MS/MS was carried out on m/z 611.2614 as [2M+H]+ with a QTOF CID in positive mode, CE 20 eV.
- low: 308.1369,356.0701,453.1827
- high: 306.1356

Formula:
C17H15N5O
